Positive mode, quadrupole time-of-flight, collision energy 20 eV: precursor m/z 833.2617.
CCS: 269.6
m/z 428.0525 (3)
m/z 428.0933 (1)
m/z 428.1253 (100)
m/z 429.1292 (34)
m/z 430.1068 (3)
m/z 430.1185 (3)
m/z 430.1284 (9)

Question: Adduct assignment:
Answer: [2M+Na]+
Question: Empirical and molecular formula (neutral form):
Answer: C19H23N3O5S
Question: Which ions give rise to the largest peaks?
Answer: 428.1253 C19H23N3NaO5S+
